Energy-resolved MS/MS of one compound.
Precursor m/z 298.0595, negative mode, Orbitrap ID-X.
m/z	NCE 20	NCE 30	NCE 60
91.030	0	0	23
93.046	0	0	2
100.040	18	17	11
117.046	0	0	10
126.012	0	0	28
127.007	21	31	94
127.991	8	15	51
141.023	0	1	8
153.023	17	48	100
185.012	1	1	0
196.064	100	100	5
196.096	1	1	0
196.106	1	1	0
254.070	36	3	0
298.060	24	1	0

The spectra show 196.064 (C9H11ClN3-) as the strongest signal at low energy, with 153.023 (C7H6ClN2-) taking its place at high energy.
{"adduct": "[M-H]-", "formula": "C12H14ClN3O4", "smiles": "O=C(O)c1cnc(N2CCN(C(=O)CO)CC2)c(Cl)c1"}
